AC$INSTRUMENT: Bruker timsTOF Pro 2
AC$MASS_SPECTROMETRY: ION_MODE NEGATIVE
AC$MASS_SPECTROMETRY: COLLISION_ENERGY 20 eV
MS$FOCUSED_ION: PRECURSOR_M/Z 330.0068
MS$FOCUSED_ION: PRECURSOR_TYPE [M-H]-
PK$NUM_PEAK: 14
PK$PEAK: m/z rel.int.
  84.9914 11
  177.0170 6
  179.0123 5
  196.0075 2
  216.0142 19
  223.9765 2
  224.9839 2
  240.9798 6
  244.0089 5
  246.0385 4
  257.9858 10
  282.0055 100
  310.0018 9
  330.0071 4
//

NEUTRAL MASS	331.0138
PRECURSOR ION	C10H8F4NO5S-
FRAGMENTS	282.0055 C9H7F3NO4S-, 216.0142 C8H7FNO3S-, 84.9914 CF3O-
FORMULA	C10H9F4NO5S
RDBE	5
GROUPS	carboxylic acid, sulfonamide, benzene ring, trifluoromethyl, aryl fluoride
SMILES	CC(NS(=O)(=O)c1c(F)cccc1OC(F)(F)F)C(=O)O
NAME	2-[2-fluoro-6-(trifluoromethoxy)benzenesulfonamido]propanoic acid
